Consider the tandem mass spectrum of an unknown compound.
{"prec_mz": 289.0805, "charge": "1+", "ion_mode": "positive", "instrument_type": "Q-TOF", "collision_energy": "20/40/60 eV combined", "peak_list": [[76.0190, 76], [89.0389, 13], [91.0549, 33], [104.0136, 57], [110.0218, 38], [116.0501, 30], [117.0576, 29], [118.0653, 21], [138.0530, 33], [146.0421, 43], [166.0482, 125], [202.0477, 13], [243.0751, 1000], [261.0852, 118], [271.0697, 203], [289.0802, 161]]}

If [M+H]+ is correct, the neutral compound is 289.0805 - 1.0073 = 288.0732 Da.
A 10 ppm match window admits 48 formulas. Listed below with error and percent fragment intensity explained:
C13H15F2O3P +1.9 ppm, 75%
C7H17FN4O3S2 +2.1 ppm, 84%
C8H17ClN2O7 +2.8 ppm, 74%
C12H11F3N2O3 +3.6 ppm, 93%
C10H8N8O3 +4.5 ppm, 85%
Fragment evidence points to C12H11F3N2O3; deviation +3.6 ppm, 7 rings plus double bonds.
Identify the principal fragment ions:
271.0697 C12H10F3N2O2+, loss of water (H2O)
261.0852 C11H12F3N2O2+, loss of carbon monoxide (CO)
243.0751 C11H10F3N2O+, loss of formic acid (or H2O + CO) (CH2O2)
166.0482 C6H7F3NO+, loss of C6H5NO2
138.0530 C5H7F3N+, loss of C7H5NO3
110.0218 C3H3F3N+, loss of C9H9NO3
104.0136 C6H2NO+, loss of C6H10F3NO2
The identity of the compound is C=CCN(CC(F)(F)F)C(=O)c1ccnc(C(=O)O)c1, formula C12H11F3N2O3.
